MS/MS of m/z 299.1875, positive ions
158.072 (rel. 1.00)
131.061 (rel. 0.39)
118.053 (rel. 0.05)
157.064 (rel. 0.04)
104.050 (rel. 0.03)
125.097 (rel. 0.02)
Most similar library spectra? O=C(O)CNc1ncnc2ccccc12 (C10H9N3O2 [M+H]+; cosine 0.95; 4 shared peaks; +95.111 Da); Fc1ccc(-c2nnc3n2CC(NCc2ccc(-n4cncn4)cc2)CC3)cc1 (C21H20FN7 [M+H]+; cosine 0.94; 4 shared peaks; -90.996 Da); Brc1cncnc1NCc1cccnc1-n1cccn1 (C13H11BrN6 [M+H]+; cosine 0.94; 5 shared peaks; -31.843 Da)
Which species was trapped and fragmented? [M+H]+
Neutral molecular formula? C17H22N4O
Q: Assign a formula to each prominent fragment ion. 158.072 C9H8N3+, 131.061 C8H7N2+, 118.053 C7H6N2+, 104.050 C7H6N+
What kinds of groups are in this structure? secondary amine; pyridine; pyrazole
Structure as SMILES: c1cnc(-n2cccn2)c(CNC2CCOC23CCCC3)c1
Instrument: Bruker timsTOF Pro 2
CE: 40 eV
CCS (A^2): 168.3
